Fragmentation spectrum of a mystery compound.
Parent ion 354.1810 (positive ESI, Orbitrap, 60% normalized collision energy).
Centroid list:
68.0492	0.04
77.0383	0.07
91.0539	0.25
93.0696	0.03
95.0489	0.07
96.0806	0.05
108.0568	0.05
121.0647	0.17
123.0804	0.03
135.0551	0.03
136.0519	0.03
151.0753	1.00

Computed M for [M+H]+: 354.1810 - 1.0073 = 353.1737
Filtering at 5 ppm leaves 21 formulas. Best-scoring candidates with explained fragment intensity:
C20H23N3O3 -0.6 ppm, 100%
C15H24ClN7O +1.8 ppm, 100%
C14H24N7O2P +2.3 ppm, 100%
C13H20FN9O2 +3.8 ppm, 100%
C17H24FN3O4 -3.9 ppm, 100%
Result: C20H23N3O3 (-0.6 ppm, RDBE 11). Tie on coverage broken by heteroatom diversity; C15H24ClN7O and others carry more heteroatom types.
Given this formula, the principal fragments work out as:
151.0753 C9H11O2+, loss of C11H13N3O
121.0647 C8H9O+, loss of C12H15N3O2
108.0568 C7H8O+, loss of C13H16N3O2
95.0489 C6H7O+, loss of C14H17N3O2
91.0539 C7H7+, loss of C13H17N3O3; benzyl/tropylium
77.0383 C6H5+, loss of C14H19N3O3; phenyl
68.0492 C4H6N+, loss of C16H18N2O3
Bond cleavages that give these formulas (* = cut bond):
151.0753 *Cc1cc(OC)cc(OC)c1
Conclusion: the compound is COc1cc(CN2CCN(c3nc4ccccc4o3)CC2)cc(OC)c1, formula C20H23N3O3.
